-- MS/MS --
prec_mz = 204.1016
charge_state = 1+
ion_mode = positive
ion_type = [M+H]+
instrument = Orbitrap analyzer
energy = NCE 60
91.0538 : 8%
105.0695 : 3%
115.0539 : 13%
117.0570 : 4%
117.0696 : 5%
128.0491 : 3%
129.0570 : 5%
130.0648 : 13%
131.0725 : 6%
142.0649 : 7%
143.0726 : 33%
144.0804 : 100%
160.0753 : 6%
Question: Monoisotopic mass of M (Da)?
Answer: 203.0946
Question: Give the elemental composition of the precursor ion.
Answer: C12H14NO2+
Question: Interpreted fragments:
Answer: 144.0804 C10H10N+, 143.0726 C10H9N+, 142.0649 C10H8N+, 130.0648 C9H8N+, 115.0539 C9H7+
Question: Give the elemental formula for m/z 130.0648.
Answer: C9H8N+
Question: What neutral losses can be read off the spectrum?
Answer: C2H4O2 (acetic acid) to 144.0804; C3H6O2 (C3H6O2 (methyl acetate or propionic acid)) to 130.0648
Question: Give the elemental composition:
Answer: C12H13NO2
Question: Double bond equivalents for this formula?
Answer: 7
Question: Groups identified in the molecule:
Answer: carboxylic acid, benzene ring, indole
Question: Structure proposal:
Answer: Cc1ccc2c(ccn2CCC(=O)O)c1
Question: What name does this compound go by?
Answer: 3-(5-methyl-1H-indol-1-yl)propanoic acid
